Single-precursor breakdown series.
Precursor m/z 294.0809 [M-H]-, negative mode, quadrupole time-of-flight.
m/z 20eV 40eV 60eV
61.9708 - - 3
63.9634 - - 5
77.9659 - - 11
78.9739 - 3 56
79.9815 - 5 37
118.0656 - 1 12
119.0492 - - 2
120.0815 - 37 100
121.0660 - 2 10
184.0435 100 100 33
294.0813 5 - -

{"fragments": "184.0435 C8H10NO2S-, 79.9815 H2NO2S-, 78.9739 HNO2S-, 77.9659 NO2S-", "formula": "C14H17NO4S", "smiles": "Cc1ccc(S(=O)(=O)NC2C=CC(C(=O)O)C2)cc1C", "name": "4-(3,4-dimethylbenzenesulfonamido)cyclopent-2-ene-1-carboxylic acid"}
